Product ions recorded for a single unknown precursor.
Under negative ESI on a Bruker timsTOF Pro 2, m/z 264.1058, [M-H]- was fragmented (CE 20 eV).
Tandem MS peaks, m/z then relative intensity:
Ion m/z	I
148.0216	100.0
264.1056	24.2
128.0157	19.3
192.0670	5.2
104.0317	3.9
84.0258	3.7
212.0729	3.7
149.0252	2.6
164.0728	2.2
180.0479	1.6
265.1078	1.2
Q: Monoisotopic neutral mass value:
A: 265.1126
Q: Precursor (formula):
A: C11H16F2NO4-
Q: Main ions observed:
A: 192.0670 C10H10NO3-; 148.0216 C5H4F2NO2-; 128.0157 C5H3FNO2-
Q: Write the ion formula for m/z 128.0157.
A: C5H3FNO2-
Q: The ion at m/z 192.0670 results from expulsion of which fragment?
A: CH6F2O
Q: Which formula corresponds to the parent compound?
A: C11H17F2NO4
Q: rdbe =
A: 3
Q: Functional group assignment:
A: ester, amide, alcohol, methoxy
Q: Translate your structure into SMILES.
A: COC(=O)C(C)NC(=O)C(F)(F)C1(O)CCCC1
